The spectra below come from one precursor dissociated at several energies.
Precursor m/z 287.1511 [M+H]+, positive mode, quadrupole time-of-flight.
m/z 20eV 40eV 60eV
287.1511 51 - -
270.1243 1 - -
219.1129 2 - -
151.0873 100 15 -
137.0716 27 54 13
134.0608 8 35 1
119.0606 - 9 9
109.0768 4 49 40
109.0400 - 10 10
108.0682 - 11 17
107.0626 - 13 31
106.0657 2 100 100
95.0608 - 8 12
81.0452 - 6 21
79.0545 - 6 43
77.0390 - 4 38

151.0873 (C8H11N2O+) dominates at low energy and 106.0657 (C7H8N+) at high energy.
Question: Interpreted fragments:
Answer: 151.0873 C8H11N2O+, 137.0716 C7H9N2O+, 134.0608 C8H8NO+, 109.0768 C6H9N2+, 108.0682 C6H8N2+, 107.0626 C6H7N2+, 106.0657 C7H8N+, 95.0608 C5H7N2+
Question: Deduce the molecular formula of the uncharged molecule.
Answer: C15H18N4O2
Question: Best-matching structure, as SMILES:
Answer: Cc1ccc(C(=O)NC2(c3ncc[nH]3)CCOC2)nc1C
